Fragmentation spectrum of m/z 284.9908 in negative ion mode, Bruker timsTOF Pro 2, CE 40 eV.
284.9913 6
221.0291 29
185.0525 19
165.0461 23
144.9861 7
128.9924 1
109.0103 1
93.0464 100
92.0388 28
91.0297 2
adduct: [M-H]-
neutral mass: 285.9979
candidate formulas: C11H8ClFN2O2S (+0.6 ppm), C16H5ClF2O (-5.7 ppm), C10H3N6O3P (-8.2 ppm); 61 CHNOPSFCl formulas within 10 ppm
formula: C11H8ClFN2O2S
smiles: O=S(=O)(Nc1ccncc1)c1cc(F)cc(Cl)c1
name: 3-chloro-5-fluoro-N-(pyridin-4-yl)benzene-1-sulfonamide
